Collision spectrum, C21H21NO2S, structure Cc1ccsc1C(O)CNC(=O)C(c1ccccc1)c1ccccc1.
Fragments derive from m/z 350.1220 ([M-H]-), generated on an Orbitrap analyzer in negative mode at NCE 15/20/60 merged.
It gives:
# large (>30%)
167.086,182.027
# medium (5-30%)
44.998,252.102,165.070,350.121,97.011,41.998
# small (<5%)
84.008,154.032
